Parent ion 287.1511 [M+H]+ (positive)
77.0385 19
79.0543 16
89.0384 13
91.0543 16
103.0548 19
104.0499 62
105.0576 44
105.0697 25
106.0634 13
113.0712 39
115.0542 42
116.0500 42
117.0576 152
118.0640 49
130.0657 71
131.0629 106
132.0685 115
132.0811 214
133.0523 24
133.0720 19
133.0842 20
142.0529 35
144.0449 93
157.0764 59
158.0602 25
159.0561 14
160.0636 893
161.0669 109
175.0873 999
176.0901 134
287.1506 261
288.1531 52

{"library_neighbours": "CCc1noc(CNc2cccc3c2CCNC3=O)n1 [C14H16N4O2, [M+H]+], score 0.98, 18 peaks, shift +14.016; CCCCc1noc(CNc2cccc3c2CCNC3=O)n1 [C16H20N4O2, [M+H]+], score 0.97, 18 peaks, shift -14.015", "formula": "C15H18N4O2", "groups": "lactam, aniline nitrogen, benzene ring", "smiles": "C1Cc2c(NCc3nc(C(C)C)no3)cccc2C(=O)N1", "instrument": "Bruker timsTOF Pro 2", "collision_energy": "20/40/60 eV combined", "ccs": "174.0"}
